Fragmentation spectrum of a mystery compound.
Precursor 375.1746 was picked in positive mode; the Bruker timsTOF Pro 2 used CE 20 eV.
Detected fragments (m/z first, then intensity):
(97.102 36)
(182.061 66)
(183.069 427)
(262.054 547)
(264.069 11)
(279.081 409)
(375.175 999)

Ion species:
[M+H]+
What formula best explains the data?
C20H26N2O3S
Which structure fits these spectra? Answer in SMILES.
CC(NCc1cccnc1Oc1cccc(S(C)(=O)=O)c1)C1CCCC1
